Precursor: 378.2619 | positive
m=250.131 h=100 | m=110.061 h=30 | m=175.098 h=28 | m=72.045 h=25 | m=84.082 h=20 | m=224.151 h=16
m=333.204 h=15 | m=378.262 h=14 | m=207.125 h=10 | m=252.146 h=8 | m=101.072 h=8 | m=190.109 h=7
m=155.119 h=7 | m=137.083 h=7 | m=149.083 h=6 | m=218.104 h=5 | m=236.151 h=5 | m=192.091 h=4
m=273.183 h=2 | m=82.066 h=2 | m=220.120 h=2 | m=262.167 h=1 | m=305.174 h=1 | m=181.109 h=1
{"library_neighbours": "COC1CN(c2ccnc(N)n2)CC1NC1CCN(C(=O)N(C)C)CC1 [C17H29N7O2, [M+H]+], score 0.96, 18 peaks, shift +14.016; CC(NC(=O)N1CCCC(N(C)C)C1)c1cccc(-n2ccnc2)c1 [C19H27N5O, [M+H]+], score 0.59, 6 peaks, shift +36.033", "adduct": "[M+H]+", "formula": "C18H31N7O2", "groups": "methoxy, secondary amine, urea, piperidine, pyrrolidine, pyrimidine", "smiles": "CNc1nccc(N2CC(NC3CCN(C(=O)N(C)C)CC3)C(OC)C2)n1", "instrument": "Bruker timsTOF Pro 2", "collision_energy": "40 eV", "ccs": "186.2"}
